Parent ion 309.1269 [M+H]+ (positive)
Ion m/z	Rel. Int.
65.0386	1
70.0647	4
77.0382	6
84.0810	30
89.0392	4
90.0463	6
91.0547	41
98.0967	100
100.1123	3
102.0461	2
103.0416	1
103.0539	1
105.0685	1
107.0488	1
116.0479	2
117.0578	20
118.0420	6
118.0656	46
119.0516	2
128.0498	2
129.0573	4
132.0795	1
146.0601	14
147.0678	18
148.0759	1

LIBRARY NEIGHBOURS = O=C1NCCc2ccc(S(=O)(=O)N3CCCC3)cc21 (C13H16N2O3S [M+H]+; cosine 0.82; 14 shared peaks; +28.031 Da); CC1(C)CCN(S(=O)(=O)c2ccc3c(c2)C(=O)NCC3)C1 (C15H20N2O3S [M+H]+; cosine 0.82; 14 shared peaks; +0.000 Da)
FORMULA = C15H20N2O3S
DIAGNOSTIC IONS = 91.0547 = benzyl/tropylium; 84.0810 = tetrahydropyridinium (piperidine type); 77.0382 = phenyl
SMILES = CC1CCN(S(=O)(=O)c2ccc3c(c2)C(=O)NCC3)CC1
NAME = 7-[(4-methylpiperidin-1-yl)sulfonyl]-1,2,3,4-tetrahydroisoquinolin-1-one
INSTRUMENT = Bruker timsTOF Pro 2
COLLISION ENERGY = 60 eV
CCS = 171.7
